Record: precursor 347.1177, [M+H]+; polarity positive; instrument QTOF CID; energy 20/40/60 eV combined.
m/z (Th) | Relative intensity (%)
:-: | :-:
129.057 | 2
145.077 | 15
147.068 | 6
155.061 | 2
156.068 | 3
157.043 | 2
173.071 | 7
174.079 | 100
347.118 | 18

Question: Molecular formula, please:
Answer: C16H18N4O3S
Question: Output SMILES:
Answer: Cc1cc2cc(NS(=O)(=O)c3cn(C(C)C)cn3)ccc2[nH]c1=O
